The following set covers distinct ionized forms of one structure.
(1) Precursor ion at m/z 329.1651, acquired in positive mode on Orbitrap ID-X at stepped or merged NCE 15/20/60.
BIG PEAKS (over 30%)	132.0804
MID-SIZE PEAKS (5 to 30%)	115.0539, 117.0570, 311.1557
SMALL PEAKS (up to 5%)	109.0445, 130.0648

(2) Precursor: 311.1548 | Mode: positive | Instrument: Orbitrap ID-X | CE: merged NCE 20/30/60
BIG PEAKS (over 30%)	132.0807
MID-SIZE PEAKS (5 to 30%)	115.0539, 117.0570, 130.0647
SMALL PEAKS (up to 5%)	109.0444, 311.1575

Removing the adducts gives 328.1578 from 329.1651 as [M+H]+; 328.1581 from 311.1548 as [M+H-H2O]+.
FORMULA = C19H21FN2O2
FRAGMENTS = from the [M+H-H2O]+ precursor, 132.0807 C9H10N+; 130.0647 C9H8N+; 117.0570 C8H7N+; 115.0539 C9H7+
SMILES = CC(Cc1ccccc1F)NC(=O)NC1Cc2ccccc2C1O
